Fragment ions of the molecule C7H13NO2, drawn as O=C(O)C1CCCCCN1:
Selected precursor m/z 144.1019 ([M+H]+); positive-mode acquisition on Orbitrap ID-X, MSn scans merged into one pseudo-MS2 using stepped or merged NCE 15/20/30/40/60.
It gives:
44.0494 164
53.0385 21
55.0541 230
56.0494 192
69.0697 24
70.0650 35
79.0541 28
81.0697 39
98.0962 999
144.1015 881
